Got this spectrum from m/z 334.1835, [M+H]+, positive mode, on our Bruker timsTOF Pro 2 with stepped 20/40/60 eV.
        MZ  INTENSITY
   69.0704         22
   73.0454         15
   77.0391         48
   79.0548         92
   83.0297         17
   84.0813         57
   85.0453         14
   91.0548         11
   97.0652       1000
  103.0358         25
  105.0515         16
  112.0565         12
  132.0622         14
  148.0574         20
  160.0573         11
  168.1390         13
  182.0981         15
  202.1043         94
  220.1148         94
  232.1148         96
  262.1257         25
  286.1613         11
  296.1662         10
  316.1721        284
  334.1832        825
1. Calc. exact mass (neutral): 333.1752
2. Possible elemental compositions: C16H25F2NO4 (+3.2 ppm), C14H27F4NOS (+3.8 ppm), C10H26F2N5O3P (+6.3 ppm); 28 CHNOPSFCl formulas within 10 ppm
3. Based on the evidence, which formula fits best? C16H25F2NO4
4. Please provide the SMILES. CC1(C)CN(C(=O)C(F)(F)C2(O)CCC2)CC2(CCCOC2)O1
5. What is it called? 1-{2,2-dimethyl-1,8-dioxa-4-azaspiro[5.5]undecan-4-yl}-2,2-difluoro-2-(1-hydroxycyclobutyl)ethan-1-one
